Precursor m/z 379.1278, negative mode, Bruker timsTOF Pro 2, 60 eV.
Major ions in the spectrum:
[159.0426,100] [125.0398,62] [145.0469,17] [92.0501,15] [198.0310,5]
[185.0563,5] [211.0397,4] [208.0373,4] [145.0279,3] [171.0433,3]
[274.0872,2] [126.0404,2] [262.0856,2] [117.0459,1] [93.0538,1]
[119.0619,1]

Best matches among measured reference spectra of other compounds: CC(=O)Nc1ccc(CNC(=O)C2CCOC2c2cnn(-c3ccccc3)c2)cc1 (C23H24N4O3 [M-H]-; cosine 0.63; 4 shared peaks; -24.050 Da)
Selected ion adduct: [M+HCOO]-
Possible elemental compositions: C18H17F3N2O (+0.9 ppm), C9H24Cl2N6O3 (+2.7 ppm), C16H19FN4OS (+9.7 ppm), C17H19FN2O4 (-9.8 ppm); 64 CHNOPSFCl formulas within 10 ppm
Which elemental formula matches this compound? C18H17F3N2O
Identify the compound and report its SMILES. Cc1ccc(CNC(=O)C2CC2c2cccc(C(F)(F)F)c2)cn1
